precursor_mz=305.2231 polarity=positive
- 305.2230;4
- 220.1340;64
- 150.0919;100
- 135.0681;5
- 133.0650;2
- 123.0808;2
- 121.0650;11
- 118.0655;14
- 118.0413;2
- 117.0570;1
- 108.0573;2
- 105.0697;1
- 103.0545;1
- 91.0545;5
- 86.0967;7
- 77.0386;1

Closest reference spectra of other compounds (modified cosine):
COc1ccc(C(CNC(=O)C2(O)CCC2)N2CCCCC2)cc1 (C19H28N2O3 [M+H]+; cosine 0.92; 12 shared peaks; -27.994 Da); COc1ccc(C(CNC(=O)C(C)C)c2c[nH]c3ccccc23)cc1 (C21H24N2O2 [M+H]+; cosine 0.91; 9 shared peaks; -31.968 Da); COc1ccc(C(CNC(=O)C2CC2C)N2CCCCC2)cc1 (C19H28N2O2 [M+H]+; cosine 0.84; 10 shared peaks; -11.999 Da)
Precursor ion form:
[M+H]+
Which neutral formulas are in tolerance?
C11H28N8S (+0.2 ppm), C18H28N2O2 (+2.5 ppm), C16H33O3P (-3.0 ppm), C13H29ClN6 (+5.3 ppm); 9 CHNOPSFCl formulas within 10 ppm
From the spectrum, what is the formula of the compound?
C18H28N2O2
Annotate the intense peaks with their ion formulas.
220.1340 C13H18NO2+; 150.0919 C9H12NO+; 135.0681 C8H9NO+; 121.0650 C8H9O+; 118.0655 C8H8N+; 91.0545 C7H7+; 86.0967 C5H12N+
Annotated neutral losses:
C5H11N (piperidine) to 220.1340
SMILES:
COc1ccc(C(CNC(=O)C(C)C)N2CCCCC2)cc1
MS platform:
Bruker timsTOF Pro 2
Collision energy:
20/40/60 eV combined
Collision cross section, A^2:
176.3
